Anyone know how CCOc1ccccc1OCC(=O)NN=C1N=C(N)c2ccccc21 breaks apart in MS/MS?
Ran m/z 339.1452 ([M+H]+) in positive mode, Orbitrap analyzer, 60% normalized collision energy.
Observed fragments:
{91.0541;0.09 = C7H7+, 93.0697;0.12 = C7H9+, 95.0489;0.43 = C6H7O+, 111.0439;0.12 = C6H7O2+, 122.0362;0.11 = C7H6O2+, 123.0439;0.14 = C7H7O2+, 129.0446;0.85 = C8H5N2+, 131.0603;0.18 = C8H7N2+, 132.0681;0.18 = C8H8N2+, 144.0556;0.38 = C8H6N3+, 145.0634;1.00 = C8H7N3+, 145.0759;0.15, 146.0712;0.49 = C8H8N3+, 147.0553;0.13 = C8H7N2O+, 158.0712;0.65 = C9H8N3+, 159.0791;0.55 = C9H9N3+, 160.0743;0.61 = C8H8N4+, 161.0822;0.18 = C8H9N4+, 173.0823;0.23 = C9H9N4+, 185.0586;0.13}
